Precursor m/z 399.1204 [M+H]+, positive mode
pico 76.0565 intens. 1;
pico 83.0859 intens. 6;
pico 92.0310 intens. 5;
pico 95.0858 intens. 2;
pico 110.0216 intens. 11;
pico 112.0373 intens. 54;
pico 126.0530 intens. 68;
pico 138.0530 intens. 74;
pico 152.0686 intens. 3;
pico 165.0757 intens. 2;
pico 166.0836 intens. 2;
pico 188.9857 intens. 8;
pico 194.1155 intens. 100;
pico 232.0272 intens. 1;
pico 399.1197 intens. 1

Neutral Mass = 398.1123
Candidate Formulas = C18H23FN2O3S2 (-0.7 ppm), C17H19FN2O8 (+1.5 ppm), C15H21F3N2O5S (+2.0 ppm), C15H16F2N6O5 (-4.8 ppm), C19H24Cl2N2O3 (-8.2 ppm); 192 CHNOPSFCl formulas within 10 ppm
Formula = C15H21F3N2O5S
Fragments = 194.1155 C9H15F3N+; 138.0530 C5H7F3N+; 126.0530 C4H7F3N+
Smiles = COC(=O)c1coc(S(=O)(=O)NC(C)C2CCN(CC(F)(F)F)CC2)c1
Name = methyl 5-({1-[1-(2,2,2-trifluoroethyl)piperidin-4-yl]ethyl}sulfamoyl)furan-3-carboxylate
Instrument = Bruker timsTOF Pro 2
Collision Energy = 40 eV
Ccs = 185.4
